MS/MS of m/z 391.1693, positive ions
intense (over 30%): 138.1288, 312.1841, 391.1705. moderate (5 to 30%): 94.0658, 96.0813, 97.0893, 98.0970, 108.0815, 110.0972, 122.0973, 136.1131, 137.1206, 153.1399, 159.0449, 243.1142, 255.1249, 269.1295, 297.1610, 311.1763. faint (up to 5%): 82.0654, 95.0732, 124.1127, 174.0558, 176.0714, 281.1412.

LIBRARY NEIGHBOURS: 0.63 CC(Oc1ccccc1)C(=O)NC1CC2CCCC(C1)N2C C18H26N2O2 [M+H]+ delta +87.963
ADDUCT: [M+H]+
FORMULA: C20H26N2O4S
RDBE: 9
GROUPS: amide; sulfone; tertiary amine; benzene ring; piperidine; furan
SMILES: c1cccc2c(CS(C)(=O)=O)c(C(=O)NC3CC4CCCC(C3)N4C)oc12
INSTRUMENT: Bruker timsTOF Pro 2
COLLISION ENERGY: 40 eV
CCS: 196.1
